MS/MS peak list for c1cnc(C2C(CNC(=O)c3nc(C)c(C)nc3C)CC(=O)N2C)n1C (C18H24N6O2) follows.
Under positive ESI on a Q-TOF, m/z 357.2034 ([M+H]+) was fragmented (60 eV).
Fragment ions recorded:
mz <- c(80.0502, 82.0658, 83.0616, 110.0606, 118.0529, 121.0765, 133.0765, 149.0717)
intensity <- c(0.151, 0.365, 0.198, 1.000, 0.028, 0.551, 0.156, 0.077)
ion <- c("C5H6N+", "C5H8N+", "C4H7N2+", "C6H8NO+", "C7H6N2+", "C7H9N2+", "C8H9N2+", "C8H9N2O+")
